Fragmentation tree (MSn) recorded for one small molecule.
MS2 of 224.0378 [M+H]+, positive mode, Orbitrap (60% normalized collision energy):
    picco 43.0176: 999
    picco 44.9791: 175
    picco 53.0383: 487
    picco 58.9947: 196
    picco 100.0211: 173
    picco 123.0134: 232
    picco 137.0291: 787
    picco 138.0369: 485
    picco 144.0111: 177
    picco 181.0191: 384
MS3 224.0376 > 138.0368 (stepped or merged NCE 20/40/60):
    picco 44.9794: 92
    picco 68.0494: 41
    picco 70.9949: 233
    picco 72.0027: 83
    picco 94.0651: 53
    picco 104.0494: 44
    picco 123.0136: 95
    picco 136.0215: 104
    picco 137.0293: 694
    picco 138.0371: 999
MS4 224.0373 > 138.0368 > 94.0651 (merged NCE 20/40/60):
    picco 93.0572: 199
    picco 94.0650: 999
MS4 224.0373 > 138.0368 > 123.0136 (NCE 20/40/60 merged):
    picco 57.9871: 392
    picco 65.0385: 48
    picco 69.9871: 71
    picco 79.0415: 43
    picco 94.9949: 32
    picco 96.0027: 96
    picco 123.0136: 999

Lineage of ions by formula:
C10H10NO3S+ -(C3H2O3)-> C7H8NS+ -(CS)-> C6H8N+
C10H10NO3S+ -(C3H2O3)-> C7H8NS+ -(CH3)-> C6H5NS+
Q: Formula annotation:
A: C10H9NO3S
Q: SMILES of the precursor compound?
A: Cc1ccc(-c2nc(C)c(C(=O)O)s2)o1
